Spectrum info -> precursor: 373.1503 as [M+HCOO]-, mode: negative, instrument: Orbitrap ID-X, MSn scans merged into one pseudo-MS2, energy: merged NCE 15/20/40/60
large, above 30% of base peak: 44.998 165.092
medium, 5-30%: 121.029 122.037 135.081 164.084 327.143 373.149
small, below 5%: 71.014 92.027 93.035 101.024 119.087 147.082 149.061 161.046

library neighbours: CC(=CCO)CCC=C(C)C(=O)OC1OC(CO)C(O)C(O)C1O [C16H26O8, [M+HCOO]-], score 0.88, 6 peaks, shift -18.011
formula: C16H24O7
fragments: 327.143 C16H23O7-; 165.092 C10H13O2-; 122.037 C7H6O2-; 121.029 C7H5O2-; 44.998 CHO2-
smiles: CC(C)c1ccc(CO)cc1OC1OC(CO)C(O)C(O)C1O
